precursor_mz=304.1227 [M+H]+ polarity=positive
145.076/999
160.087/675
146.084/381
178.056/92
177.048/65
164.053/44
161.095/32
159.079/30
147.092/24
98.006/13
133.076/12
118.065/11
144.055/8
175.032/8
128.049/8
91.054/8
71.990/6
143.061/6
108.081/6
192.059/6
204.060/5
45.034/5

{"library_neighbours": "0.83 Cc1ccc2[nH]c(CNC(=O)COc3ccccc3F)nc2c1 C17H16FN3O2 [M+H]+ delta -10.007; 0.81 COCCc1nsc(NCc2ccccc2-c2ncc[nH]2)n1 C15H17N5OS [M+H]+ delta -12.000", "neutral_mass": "303.1154", "formula": "C14H17N5OS", "precursor_ion": "C14H18N5OS+", "groups": "methoxy, aniline nitrogen, benzene ring", "name": "4-[3-(2-methoxyethyl)-[1,2,4]triazolo[3,4-b][1,3,4]thiadiazol-6-yl]-N,N-dimethylaniline", "smiles": "COCCc1nnc2sc(-c3ccc(N(C)C)cc3)nn12", "instrument": "Orbitrap ID-X", "collision_energy": "NCE 60"}
